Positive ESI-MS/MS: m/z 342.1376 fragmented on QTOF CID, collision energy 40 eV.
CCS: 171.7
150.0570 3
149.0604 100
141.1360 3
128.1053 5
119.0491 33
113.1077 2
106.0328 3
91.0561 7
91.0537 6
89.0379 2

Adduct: [M+H]+
Formula: C16H23NO5S
Precursor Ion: C16H24NO5S+
Fragments: 149.0604 C9H9O2+, 119.0491 C8H7O+, 91.0537 C7H7+
Diagnostic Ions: 91.0537 = benzyl/tropylium
Rdbe: 6
Smiles: c1(CS(=O)(=O)N(CC)CC2CCCO2)cccc(C(=O)OC)c1
